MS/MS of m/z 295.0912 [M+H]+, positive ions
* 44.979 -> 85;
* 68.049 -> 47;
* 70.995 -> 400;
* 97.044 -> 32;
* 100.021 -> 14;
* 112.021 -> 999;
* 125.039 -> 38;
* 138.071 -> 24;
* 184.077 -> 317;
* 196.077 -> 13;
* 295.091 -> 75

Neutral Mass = 294.0838
Formula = C14H15FN2O2S
Smiles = Cc1ncc(CN(C)C(C(=O)O)c2ccccc2F)s1
Instrument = Orbitrap ID-X
Collision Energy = NCE 15/20/60 merged
